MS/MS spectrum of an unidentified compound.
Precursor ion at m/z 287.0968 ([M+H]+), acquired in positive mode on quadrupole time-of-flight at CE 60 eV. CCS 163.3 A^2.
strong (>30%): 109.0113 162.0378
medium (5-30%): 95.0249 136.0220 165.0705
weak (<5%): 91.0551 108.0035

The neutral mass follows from [M+H]+ as 287.0968 - 1.0073 = 286.0895 Da.
Mass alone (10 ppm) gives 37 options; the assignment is C14H14N4OS, error +2.4 ppm, RDBE 10.
Reading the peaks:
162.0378 C9H8NS+, loss of C5H7N3O
136.0220 C7H6NS+, loss of C7H9N3O
95.0249 C4H3N2O+, loss of C10H12N2S
What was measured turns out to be c1cccc2nc(C(C)N(C)C(=O)c3cc[nH]n3)sc12, i.e. C14H14N4OS.
Some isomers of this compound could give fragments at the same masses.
